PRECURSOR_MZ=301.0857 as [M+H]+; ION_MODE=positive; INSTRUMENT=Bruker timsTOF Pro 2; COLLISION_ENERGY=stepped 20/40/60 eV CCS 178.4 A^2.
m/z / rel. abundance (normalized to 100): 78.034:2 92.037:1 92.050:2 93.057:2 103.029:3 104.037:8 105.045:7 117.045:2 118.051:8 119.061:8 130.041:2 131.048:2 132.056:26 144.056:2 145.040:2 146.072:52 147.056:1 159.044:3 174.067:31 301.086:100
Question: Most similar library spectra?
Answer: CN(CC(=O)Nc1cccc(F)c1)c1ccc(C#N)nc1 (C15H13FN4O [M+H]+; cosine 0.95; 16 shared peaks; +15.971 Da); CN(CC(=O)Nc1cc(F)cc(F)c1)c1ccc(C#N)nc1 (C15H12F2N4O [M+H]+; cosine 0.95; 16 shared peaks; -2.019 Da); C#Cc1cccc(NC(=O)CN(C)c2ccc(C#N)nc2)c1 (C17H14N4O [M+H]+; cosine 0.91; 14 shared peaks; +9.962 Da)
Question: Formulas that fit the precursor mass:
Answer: C15H13ClN4O (+2.1 ppm), C15H21ClS2 (+3.7 ppm), C9H14F6O4 (-4.0 ppm), C10H21O6PS (-4.1 ppm), C11H19F2O3PS (+7.9 ppm); 59 CHNOPSFCl formulas within 10 ppm
Question: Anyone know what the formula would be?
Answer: C15H13ClN4O
Question: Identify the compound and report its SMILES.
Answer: CN(CC(=O)Nc1cccc(Cl)c1)c1ccc(C#N)nc1
Question: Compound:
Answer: N-(3-chlorophenyl)-2-[(6-cyanopyridin-3-yl)(methyl)amino]acetamide
